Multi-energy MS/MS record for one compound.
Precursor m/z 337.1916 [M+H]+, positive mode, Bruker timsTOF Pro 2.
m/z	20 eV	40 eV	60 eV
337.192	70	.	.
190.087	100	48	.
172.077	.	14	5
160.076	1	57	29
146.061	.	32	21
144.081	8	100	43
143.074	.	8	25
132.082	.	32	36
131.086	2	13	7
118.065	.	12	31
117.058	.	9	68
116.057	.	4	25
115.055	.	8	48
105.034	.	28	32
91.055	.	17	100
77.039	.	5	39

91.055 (C7H7+) becomes the base peak at high energy, while 190.087 (C11H12NO2+) holds that role at low energy.
Note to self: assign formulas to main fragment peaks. 190.087 C11H12NO2+, 172.077 C11H10NO+, 160.076 C10H10NO+, 146.061 C9H8NO+, 144.081 C10H10N+, 143.074 C10H9N+, 132.082 C9H10N+, 131.086 C10H11+
Give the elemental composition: C21H24N2O2
Tentative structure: C(NC(=O)c1ccccc1N1CCOCC1)C1CC1c1ccccc1
